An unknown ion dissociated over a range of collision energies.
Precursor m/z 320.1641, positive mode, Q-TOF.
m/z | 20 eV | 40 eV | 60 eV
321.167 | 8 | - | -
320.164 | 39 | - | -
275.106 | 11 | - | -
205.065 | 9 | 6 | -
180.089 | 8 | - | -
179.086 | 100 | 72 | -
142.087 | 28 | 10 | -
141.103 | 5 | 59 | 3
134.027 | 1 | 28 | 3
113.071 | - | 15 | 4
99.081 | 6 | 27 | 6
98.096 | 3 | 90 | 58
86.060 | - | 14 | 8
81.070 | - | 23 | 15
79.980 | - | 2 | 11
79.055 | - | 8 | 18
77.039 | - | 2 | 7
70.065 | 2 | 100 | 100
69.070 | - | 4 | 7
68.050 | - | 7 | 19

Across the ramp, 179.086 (C6H15N2O2S+) is the base peak at the low end and 70.065 (C4H8N+) at the high end.
{"adduct": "[M+H]+", "fragments": "275.106 C11H19N2O4S+; 179.086 C6H15N2O2S+; 142.087 C7H12NO2+; 141.103 C7H13N2O+; 134.027 C4H8NO2S+; 113.071 C5H9N2O+; 99.081 C6H11O+; 98.096 C6H12N+", "formula": "C13H25N3O4S", "smiles": "CCNS(=O)(=O)C1CCN(C(=O)NCCC2CCOC2)C1", "name": "3-(ethylsulfamoyl)-N-[2-(oxolan-3-yl)ethyl]pyrrolidine-1-carboxamide"}
